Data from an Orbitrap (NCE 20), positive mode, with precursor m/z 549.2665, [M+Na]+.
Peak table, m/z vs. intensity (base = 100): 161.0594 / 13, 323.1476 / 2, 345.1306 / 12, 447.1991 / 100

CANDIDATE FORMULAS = C27H42O10 (-1.0 ppm), C23H44ClFN4O4S (+3.2 ppm), C19H42F4N6O2S2 (+4.9 ppm); 115 CHNOPSFCl formulas within 5 ppm
FORMULA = C27H42O10
PRECURSOR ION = C27H42NaO10+
FRAGMENTS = 447.1991 C22H32NaO8+, 345.1306 C17H22NaO6+, 161.0594 C10H9O2+
CLASS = Tetracarboxylic acids and derivatives
GROUPS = ester, alcohol
SMILES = CC(=O)OC1CC2C(COC(=O)CC(C)C)=COC(OC(=O)CC(C)C)C2C1(O)COC(=O)CC(C)C
